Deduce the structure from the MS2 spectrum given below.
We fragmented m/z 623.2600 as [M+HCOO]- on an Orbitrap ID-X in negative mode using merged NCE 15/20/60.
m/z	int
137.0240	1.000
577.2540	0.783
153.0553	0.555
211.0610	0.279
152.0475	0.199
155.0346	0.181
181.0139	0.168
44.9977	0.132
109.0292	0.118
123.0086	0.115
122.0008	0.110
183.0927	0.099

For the [M+HCOO]- case the neutral comes to 623.2600 - 44.9982 = 578.2618 Da.
Tolerance 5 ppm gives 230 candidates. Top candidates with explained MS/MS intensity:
C26H39N6O7P 0.0 ppm, 96%
C31H33F3N6O2 +0.2 ppm, 96%
C27H39ClN6O6 -0.3 ppm, 96%
C32H38N2O8 -1.8 ppm, 96%
Equal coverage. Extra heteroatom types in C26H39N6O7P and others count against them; C32H38N2O8 stands (-1.8 ppm, RDBE 15).
Top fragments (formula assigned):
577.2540 C32H37N2O8-, loss of formic acid from the adduct (CH2O2)
211.0610 C10H11O5-, loss of C23H28N2O5
183.0927 C12H11N2-, loss of C21H28O10
155.0346 C7H7O4-, loss of C26H32N2O6
153.0553 C8H9O3-, loss of C25H30N2O7
152.0475 C8H8O3-, loss of C25H31N2O7
137.0240 C7H5O3-, loss of C26H34N2O7
109.0292 C6H5O2-, loss of C27H34N2O8
44.9977 CHO2-, loss of C32H38N2O8
Substructure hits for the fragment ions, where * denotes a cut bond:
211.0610 *OC(=O)c1cc(OC)c(OC)c(OC)c1
Compound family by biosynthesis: Alkaloids; Tryptophan alkaloids
Reported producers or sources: Rauvolfia tetraphylla, Rauvolfia serpentina
The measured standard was Deserpidine (C32H38N2O8), SMILES COC(=O)C1C2CC3c4[nH]c5ccccc5c4CCN3CC2CC(OC(=O)c2cc(OC)c(OC)c(OC)c2)C1OC.
